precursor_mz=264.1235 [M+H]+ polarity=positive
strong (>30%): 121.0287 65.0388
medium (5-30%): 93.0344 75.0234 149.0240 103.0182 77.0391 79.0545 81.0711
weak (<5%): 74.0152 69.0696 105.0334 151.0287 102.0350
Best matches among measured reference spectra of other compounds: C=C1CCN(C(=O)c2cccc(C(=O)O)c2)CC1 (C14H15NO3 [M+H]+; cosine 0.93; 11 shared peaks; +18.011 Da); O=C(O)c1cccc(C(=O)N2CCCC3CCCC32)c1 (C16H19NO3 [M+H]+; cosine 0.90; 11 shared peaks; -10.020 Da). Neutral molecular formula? C14H17NO4. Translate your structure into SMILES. CC1(CNC(=O)c2cccc(C(=O)O)c2)CCCO1. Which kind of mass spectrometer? Bruker timsTOF Pro 2. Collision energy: 60 eV. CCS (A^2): 162.6.
